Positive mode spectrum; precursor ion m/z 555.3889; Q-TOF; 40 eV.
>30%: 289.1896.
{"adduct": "[2M+Na]+", "neutral_mass": "266.1994", "formula": "C15H26N2O2"}
